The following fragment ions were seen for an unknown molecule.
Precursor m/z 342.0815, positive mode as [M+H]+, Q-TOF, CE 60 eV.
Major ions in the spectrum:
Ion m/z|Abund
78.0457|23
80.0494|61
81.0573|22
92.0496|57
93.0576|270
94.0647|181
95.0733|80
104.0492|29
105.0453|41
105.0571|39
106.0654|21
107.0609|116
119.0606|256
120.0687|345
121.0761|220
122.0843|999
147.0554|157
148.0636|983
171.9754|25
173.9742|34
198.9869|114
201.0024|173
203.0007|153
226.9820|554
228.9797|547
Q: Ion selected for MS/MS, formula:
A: C14H21BrN3O2+
Q: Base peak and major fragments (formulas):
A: 226.9820 C8H8BrN2O+; 148.0636 C8H8N2O+; 122.0843 C7H10N2+
Q: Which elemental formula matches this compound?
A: C14H20BrN3O2
Q: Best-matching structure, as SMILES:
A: N(C(=O)NC1(C)CCCOC1)c1cnc(C)c(Br)c1C
Q: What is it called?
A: 3-(5-bromo-4,6-dimethylpyridin-3-yl)-1-(3-methyloxan-3-yl)urea
